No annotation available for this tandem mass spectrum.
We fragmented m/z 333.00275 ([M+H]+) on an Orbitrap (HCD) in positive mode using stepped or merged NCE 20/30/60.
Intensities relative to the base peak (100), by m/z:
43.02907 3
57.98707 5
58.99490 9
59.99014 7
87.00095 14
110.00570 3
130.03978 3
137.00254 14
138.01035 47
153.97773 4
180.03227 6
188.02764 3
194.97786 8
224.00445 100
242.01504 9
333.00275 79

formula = C14H9ClN4S2
groups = thioether, benzene ring, thiophene, aryl chloride
smiles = Clc1ccccc1-c1nnc2n1N=C(c1cccs1)CS2
